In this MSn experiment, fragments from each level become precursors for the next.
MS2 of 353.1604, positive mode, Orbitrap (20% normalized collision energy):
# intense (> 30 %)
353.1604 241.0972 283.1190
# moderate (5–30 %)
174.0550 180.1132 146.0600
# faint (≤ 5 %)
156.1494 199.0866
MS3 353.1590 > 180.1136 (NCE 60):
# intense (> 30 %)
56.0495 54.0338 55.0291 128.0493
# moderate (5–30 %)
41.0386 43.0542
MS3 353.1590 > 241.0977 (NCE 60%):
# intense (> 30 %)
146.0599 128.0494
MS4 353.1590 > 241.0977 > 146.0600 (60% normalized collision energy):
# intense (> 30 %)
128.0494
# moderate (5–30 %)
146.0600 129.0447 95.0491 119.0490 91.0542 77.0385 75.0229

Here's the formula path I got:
C19H21N4O3+ -(C10H7NO2)-> C9H14N3O+
C19H21N4O3+ -(C5H8N2O)-> C14H13N2O2+
Q: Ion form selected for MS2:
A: [M+H]+
Q: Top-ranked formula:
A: C19H20N4O3
Q: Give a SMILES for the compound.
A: CC(C)c1nc(C2CN(C(=O)c3ccc4ccccc4n3)CCO2)no1
